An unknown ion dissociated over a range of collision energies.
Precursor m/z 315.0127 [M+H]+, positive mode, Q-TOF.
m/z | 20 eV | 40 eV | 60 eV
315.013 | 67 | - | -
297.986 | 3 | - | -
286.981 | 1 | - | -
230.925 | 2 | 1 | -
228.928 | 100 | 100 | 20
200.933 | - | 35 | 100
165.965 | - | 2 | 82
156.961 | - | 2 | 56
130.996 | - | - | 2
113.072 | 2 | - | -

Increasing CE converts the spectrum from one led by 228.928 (C9H3Cl2OS+) to one led by 200.933 (C8H3Cl2S+).
Provide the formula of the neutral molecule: C13H12Cl2N2OS
Canonical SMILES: C1(N)CCN(C(=O)c2sc3cc(Cl)ccc3c2Cl)C1
Identity: (3R)-1-(3,6-dichloro-1-benzothiophene-2-carbonyl)pyrrolidin-3-amine
